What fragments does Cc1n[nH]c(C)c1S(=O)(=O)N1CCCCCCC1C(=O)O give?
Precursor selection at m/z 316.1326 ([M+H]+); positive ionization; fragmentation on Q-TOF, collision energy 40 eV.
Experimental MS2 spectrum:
s (above 30% of base peak) at m/z 112.112 [C7H14N+],159.023 [C5H7N2O2S+].
m (5-30%) at m/z 95.086 [C7H11+],96.069 [C5H8N2+],97.076 [C5H9N2+],110.097 [C7H12N+],111.056,158.118 [C8H16NO2+].
